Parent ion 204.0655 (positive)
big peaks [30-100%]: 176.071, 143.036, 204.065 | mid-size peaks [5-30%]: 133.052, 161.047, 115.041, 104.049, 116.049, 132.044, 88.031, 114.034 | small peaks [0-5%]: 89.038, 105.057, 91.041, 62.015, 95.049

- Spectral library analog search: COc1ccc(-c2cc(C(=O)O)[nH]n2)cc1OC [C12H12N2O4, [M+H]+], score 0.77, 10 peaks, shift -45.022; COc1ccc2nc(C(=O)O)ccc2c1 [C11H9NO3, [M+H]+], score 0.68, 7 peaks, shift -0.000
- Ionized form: [M+H]+
- Predicted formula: C11H9NO3
- Formula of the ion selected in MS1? C11H10NO3+
- Identify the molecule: 1-methoxyisoquinoline-3-carboxylic acid
- Proposed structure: COc1nc(C(=O)O)cc2ccccc12
- Instrument: Orbitrap ID-X, MSn scans merged into one pseudo-MS2
- Collision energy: merged NCE 20/30/40/60
